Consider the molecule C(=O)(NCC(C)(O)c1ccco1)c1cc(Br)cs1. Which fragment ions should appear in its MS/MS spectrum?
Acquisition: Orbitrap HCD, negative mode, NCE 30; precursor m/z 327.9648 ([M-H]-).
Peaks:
peak 41.9979 I=100
peak 70.0291 I=2
peak 78.9181 I=9
peak 98.0239 I=13
peak 160.9053 I=98
peak 166.0497 I=14
peak 259.9366 I=2
